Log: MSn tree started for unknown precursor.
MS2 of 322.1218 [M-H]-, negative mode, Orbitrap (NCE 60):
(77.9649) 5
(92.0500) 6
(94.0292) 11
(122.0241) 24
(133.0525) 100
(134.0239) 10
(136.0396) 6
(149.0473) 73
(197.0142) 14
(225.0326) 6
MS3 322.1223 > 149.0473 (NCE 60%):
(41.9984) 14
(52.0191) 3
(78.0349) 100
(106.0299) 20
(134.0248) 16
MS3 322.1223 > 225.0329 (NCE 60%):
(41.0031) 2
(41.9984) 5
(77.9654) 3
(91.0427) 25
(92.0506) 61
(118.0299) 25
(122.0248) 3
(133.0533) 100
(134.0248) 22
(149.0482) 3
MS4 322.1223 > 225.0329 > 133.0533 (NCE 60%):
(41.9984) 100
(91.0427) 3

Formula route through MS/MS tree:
C15H20N3O3S- -(C6H11N)-> C9H9N2O3S- -(CH2NO2S)-> C8H7NO-
FORMULA	C15H21N3O3S
SMILES	CC(=O)Nc1ccc(S(=O)(=O)N2CC(N3CCCC3)C2)cc1
